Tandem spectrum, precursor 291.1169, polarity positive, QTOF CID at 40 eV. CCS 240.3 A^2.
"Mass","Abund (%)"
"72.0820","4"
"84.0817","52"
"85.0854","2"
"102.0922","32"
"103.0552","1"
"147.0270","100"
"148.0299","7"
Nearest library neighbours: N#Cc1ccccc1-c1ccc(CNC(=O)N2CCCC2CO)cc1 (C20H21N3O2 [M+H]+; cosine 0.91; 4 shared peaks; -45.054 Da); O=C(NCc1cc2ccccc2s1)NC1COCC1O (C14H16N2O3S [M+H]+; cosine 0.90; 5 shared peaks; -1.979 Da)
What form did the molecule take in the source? [M+H]+
Neutral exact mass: 290.1089
Candidate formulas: C13H12F2N6 (+1.6 ppm), C15H18N2O2S (+2.5 ppm), C10H19ClN6S (+5.4 ppm), C16H19O3P (+8.4 ppm), C10H16F2N6S (-10.0 ppm); 37 CHNOPSFCl formulas within 10 ppm
Neutral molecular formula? C15H18N2O2S
Elucidated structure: C1(CCO)(NC(=O)NCc2cc3ccccc3s2)CC1
